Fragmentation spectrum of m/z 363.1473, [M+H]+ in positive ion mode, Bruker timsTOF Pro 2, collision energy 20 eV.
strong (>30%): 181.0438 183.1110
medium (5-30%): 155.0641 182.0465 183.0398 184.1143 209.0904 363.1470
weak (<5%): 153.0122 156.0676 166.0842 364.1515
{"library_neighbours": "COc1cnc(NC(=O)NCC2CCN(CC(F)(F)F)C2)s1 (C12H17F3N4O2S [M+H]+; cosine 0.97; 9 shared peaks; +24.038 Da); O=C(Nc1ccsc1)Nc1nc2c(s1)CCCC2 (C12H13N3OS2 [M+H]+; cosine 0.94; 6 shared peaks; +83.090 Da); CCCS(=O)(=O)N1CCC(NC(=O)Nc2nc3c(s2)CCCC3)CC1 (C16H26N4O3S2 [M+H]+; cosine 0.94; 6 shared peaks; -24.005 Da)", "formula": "C15H21F3N4OS", "fragments": "209.0904 C8H12F3N2O+; 183.1110 C7H14F3N2+; 181.0438 C8H9N2OS+; 155.0641 C7H11N2S+", "groups": "tertiary amine, urea, pyrrolidine, thiazole, trifluoromethyl", "smiles": "N1(CC(F)(F)F)CCC(CNC(=O)Nc2nc(C3CCC3)cs2)C1"}
